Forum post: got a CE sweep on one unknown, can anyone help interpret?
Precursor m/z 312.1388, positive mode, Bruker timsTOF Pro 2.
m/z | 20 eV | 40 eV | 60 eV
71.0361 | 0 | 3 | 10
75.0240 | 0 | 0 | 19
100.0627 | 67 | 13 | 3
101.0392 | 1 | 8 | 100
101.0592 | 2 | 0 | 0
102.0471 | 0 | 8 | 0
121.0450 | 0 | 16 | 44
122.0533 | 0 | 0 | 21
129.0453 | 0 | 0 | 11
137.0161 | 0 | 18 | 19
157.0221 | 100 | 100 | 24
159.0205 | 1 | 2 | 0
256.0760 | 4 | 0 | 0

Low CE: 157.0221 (C8H7ClF+) most intense. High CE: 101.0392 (C8H5+) most intense.
What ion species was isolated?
[M+H]+
Neutral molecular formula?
C14H19ClFN5
Inferred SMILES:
CC(NCc1nnnn1C(C)(C)C)c1ccc(F)cc1Cl
